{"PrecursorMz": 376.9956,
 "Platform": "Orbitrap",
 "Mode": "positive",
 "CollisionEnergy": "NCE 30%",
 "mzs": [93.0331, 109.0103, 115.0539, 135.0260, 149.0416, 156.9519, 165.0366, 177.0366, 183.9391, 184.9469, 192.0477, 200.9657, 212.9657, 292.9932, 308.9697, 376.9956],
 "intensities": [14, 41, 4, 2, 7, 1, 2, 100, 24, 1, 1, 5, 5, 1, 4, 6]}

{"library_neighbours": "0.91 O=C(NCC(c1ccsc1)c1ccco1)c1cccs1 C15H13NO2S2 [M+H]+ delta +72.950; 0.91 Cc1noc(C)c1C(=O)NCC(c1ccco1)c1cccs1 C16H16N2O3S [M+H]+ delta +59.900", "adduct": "[M+H]+", "formula": "C16H13BrN2O2S", "smiles": "O=C(NCC(c1ccsc1)c1ccco1)c1cncc(Br)c1"}
